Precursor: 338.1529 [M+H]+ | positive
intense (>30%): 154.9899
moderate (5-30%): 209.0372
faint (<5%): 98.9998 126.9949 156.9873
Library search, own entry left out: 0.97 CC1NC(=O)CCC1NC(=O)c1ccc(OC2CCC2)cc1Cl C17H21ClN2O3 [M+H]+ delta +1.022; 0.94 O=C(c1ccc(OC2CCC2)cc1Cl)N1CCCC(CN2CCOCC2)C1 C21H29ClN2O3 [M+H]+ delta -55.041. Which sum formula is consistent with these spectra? C18H24ClNO3. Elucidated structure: CCOC1CCN(C(=O)c2ccc(OC3CCC3)cc2Cl)CC1. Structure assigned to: 1-(2-chloro-4-cyclobutoxybenzoyl)-4-ethoxypiperidine. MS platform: Bruker timsTOF Pro 2. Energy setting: 40 eV.
